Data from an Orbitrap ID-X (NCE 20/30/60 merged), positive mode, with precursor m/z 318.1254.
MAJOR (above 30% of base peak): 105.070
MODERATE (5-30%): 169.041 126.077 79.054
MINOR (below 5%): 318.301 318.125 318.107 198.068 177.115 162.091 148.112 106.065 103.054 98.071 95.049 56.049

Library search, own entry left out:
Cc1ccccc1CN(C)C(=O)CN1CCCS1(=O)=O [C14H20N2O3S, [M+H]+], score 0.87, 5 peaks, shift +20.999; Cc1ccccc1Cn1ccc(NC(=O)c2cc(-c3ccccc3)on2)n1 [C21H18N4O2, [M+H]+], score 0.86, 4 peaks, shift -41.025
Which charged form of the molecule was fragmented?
[M+H]+
Candidate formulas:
C18H20ClNO2 (-0.4 ppm), C9H22ClFN5O2P (-0.8 ppm), C14H18F3N3S (+2.4 ppm), C11H17ClFN7O (+4.4 ppm); 23 CHNOPSFCl formulas within 5 ppm
Formula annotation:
C18H20ClNO2
Precursor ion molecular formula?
C18H21ClNO2+
Predicted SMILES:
c1cc(C)ccc1CNC(=O)C(C)Oc1ccc(Cl)cc1C
